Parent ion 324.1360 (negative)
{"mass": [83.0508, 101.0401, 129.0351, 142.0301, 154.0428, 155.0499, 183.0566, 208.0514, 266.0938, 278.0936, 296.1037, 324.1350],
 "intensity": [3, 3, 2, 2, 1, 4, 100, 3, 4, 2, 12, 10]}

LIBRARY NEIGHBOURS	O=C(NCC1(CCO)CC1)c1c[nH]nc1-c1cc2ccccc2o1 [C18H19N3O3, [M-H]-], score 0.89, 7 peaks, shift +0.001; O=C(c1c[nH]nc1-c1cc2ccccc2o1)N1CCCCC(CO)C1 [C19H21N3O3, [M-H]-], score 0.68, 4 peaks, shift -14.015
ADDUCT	[M-H]-
FORMULA	C18H19N3O3
GROUPS	amide; alcohol; benzene ring; furan; pyrazole
SMILES	c12ccccc1oc(-c1n[nH]cc1C(=O)NCC1(CO)CCC1)c2
INSTRUMENT	Bruker timsTOF Pro 2
COLLISION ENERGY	40 eV
CCS	180.3
